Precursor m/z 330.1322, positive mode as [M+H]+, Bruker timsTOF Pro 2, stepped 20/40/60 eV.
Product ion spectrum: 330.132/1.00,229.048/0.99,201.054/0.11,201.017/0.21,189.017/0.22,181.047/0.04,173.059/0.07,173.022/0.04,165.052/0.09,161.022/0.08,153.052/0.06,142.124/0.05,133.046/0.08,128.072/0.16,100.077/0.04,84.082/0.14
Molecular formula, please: C16H18F3NO3
Peak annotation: 229.048 C11H8F3O2+; 201.017 C9H4F3O2+; 189.017 C8H4F3O2+; 173.022 C8H4F3O+; 161.022 C7H4F3O+; 128.072 C6H10NO2+; 100.077 C5H10NO+; 84.082 C5H10N+
Peaks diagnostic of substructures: 84.082 = tetrahydropyridinium (piperidine type)
Which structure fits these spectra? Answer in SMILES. C=CCOc1ccc(C(F)(F)F)cc1C(=O)N1CCC(O)CC1
